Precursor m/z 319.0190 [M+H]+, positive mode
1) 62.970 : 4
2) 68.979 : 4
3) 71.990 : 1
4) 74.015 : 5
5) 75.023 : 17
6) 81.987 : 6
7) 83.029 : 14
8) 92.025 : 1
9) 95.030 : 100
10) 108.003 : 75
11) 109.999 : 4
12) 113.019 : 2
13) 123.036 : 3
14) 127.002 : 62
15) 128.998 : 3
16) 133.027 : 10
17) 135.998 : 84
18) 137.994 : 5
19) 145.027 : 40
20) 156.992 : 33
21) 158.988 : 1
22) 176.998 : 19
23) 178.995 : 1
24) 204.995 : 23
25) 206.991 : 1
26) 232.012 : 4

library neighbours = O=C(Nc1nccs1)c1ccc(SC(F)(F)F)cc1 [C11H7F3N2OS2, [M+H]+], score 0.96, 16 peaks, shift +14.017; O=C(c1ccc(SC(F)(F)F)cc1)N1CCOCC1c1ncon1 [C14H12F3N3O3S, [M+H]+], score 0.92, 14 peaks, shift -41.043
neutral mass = 318.0108
candidate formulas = C14H4F6O2 (+0.5 ppm), C12H9F3N2OS2 (+2.8 ppm), C12H4F2N6OS (-5.7 ppm), C11H11FN2O4S2 (-8.5 ppm); 93 CHNOPSFCl formulas within 10 ppm
formula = C12H9F3N2OS2
precursor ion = C12H10F3N2OS2+
rdbe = 8
smiles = Cc1cnc(NC(=O)c2ccc(SC(F)(F)F)cc2)s1
instrument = Bruker timsTOF Pro 2
collision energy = 60 eV
ccs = 168.4
